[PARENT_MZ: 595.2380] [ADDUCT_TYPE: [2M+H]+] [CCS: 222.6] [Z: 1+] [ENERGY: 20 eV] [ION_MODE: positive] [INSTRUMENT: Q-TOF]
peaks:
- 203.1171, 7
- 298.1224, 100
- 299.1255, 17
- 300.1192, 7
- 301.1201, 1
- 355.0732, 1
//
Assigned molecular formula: C13H19N3O3S. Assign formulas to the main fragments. 203.1171 C12H15N2O+. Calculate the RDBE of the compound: 6. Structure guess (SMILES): O=S(=O)(Cc1ccc(CNC(=O)N2CCC2)cc1)NC. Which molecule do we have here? N-({4-[(methylsulfamoyl)methyl]phenyl}methyl)azetidine-1-carboxamide.
